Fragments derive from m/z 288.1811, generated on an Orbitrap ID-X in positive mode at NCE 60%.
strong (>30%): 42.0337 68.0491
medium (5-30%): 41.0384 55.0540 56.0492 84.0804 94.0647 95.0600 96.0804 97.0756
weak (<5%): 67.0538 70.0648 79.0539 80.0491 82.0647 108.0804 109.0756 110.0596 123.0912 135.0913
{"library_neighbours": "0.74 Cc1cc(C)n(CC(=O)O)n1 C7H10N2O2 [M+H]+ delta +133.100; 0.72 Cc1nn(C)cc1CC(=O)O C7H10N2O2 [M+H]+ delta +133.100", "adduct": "[M+H]+", "neutral_mass": "287.1746", "formula": "C15H21N5O", "precursor_ion": "C15H22N5O+", "diagnostic_ions": "84.0804 = tetrahydropyridinium (piperidine type)", "smiles": "C(c1cn(C)nn1)N1CCC(Oc2ncccc2C)CC1"}
